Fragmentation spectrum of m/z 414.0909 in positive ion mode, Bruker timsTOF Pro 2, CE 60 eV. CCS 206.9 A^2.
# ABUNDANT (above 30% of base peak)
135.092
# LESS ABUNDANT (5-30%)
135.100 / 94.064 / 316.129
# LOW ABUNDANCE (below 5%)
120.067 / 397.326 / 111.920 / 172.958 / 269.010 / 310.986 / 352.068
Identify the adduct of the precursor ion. [M+Na]+. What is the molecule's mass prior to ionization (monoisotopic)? 391.1011. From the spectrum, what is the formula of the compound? C18H16ClF2N5O. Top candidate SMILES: Cn1ncc2c1CCCC2Nc1cnn(-c2ccc(F)cc2F)c(=O)c1Cl.
